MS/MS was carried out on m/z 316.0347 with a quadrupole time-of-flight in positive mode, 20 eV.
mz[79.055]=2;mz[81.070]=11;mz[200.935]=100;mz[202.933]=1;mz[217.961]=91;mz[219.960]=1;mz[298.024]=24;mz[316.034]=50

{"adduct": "[M+H]+", "formula": "C13H15BrFNO2", "name": "2-bromo-5-fluoro-N-(3-hydroxy-2,2-dimethylcyclobutyl)benzamide", "smiles": "CC1(C)C(O)CC1NC(=O)c1cc(F)ccc1Br"}
